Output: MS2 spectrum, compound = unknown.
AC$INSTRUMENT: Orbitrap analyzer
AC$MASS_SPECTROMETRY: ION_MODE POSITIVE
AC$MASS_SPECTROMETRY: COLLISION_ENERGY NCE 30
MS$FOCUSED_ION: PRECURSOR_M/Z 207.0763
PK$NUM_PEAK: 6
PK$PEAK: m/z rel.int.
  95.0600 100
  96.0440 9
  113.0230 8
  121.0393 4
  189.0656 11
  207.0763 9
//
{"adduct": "[M+H]+", "fragments": "189.0656 C10H9N2O2+; 96.0440 C5H6NO+; 95.0600 C5H7N2+", "neutral_losses": "H2O (water) to 189.0656", "formula": "C10H10N2O3", "groups": "carboxylic acid; amide; pyridine", "smiles": "O=C(O)C1CC1C(=O)Nc1ccncc1"}
